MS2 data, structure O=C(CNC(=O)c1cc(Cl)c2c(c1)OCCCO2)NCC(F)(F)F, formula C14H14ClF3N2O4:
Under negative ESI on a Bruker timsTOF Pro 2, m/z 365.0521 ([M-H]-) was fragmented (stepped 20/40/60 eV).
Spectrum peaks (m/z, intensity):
>30%: [305.034 [C14H10ClN2O4-]; 345.047 [C14H12ClF2N2O4-]; 365.053 [C14H13ClF3N2O4-]]
5-30%: [95.026 [C4H3N2O-]; 115.031 [C4H4FN2O-]; 325.040 [C14H11ClFN2O4-]]
<5%: [111.025; 113.016 [C4H2FN2O-]; 220.987 [C10H4ClNO3-]; 262.027 [C13H9ClNO3-]; 263.995; 266.023 [C12H9ClNO4-]]
CCS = 182.2
